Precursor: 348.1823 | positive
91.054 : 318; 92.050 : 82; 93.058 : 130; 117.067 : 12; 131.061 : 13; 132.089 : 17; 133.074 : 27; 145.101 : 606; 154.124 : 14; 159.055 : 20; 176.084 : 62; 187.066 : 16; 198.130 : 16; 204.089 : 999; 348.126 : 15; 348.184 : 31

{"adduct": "[M+H]+", "candidate_formulas": "C9H26FN7O4S (-0.2 ppm), C20H21N5O (+1.2 ppm), C12H25N7O3S (+3.1 ppm), C20H26FNOS (+9.0 ppm); 40 CHNOPSFCl formulas within 10 ppm", "formula": "C20H21N5O", "diagnostic_ions": "91.054 = benzyl/tropylium", "smiles": "O=C(NC(c1ccccc1)C1CCC1)c1cn(Cc2cccnc2)nn1", "instrument": "Bruker timsTOF Pro 2", "collision_energy": "20 eV", "ccs": "183.5"}
